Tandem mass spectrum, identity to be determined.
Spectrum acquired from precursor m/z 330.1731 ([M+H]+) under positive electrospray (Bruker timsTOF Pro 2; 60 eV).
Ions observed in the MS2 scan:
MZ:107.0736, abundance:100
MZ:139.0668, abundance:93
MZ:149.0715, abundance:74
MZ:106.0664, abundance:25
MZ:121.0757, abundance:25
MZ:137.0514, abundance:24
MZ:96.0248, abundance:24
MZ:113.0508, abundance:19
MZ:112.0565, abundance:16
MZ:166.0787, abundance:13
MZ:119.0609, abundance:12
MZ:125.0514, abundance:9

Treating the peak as [M+H]+ leaves a neutral of 330.1731 - 1.0073 = 329.1658 Da.
formula_candidates=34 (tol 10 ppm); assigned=C17H20FN5O; error=+1.9 ppm; rdbe=10
Interpretation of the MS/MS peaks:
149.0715 C8H9N2O+, loss of C9H12FN3
139.0668 C7H8FN2+, loss of C10H13N3O
137.0514 C7H6FN2+, loss of C10H15N3O
121.0757 C7H9N2+, loss of C10H12FN3O
96.0248 C5H3FN+, loss of C12H18N4O
Which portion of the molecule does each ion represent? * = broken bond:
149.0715 *C(=O)NCc1ccncc1C
121.0757 *NCc1ccncc1C
96.0248 *c1ncccc1F
In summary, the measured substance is Cc1cnccc1CNC(=O)N1CCN(c2ncccc2F)CC1, of composition C17H20FN5O.
